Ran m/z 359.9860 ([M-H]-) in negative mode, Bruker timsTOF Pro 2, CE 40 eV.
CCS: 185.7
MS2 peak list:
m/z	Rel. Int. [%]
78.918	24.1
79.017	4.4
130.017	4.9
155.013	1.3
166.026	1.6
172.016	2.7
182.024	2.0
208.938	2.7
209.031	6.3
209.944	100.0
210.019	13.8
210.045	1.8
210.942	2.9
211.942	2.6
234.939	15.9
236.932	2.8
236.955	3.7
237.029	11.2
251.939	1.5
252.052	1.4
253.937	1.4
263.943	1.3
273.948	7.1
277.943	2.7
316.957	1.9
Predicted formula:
C12H8BrN7O2
How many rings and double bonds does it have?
12
Tentative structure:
Cn1cc(-c2noc(-c3cc(Br)cc4[nH]c(=O)[nH]c34)n2)nn1
